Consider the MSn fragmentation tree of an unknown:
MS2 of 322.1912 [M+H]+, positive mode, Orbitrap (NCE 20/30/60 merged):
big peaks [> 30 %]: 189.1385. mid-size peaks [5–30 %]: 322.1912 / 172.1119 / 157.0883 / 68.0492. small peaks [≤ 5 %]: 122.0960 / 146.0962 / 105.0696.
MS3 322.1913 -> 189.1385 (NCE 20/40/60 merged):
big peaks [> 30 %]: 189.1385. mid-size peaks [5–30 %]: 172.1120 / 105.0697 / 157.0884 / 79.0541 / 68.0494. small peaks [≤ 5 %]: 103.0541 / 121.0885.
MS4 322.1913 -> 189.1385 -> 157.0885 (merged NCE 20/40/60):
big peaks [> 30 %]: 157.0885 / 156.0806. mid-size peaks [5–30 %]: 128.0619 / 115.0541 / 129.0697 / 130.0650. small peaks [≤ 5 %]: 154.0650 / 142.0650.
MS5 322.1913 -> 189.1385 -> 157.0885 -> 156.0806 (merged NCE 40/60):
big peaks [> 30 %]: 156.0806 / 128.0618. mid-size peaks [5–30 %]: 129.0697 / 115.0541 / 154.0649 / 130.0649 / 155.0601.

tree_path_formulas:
C20H24N3O+ -(C8H7NO)-> C12H17N2+ -(CH6N)-> C11H11N+ -(H)-> C11H10N+
What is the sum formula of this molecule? C20H23N3O. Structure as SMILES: Cc1ccc(N(C(=O)Nc2ccccc2C)C2=NCCC2)cc1C.
